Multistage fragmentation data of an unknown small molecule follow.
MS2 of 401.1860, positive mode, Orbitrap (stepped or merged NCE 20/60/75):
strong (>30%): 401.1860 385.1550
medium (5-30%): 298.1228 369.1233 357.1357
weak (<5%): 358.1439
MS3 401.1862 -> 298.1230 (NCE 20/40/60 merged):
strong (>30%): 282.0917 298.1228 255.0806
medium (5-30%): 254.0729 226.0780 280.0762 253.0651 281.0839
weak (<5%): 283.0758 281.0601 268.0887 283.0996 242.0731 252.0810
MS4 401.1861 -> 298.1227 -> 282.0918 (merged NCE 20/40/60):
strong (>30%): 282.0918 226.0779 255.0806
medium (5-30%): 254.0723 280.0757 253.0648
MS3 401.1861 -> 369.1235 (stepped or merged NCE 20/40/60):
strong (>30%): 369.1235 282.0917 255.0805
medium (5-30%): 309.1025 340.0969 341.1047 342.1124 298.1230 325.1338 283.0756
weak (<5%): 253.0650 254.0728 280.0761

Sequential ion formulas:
C25H25N2O3+ -(C4H9NO2)-> C21H16NO+ -(CH4)-> C20H12NO+
C25H25N2O3+ -(C2H8)-> C23H17N2O3+
Adduct	[M]+
Formula	C25H25N2O3+
Smiles	c1cc2c(-c3ccccc3C(=O)OC)c3ccc(N(C)C)cc3oc-2cc1=[N+](C)C
Name	TMRM
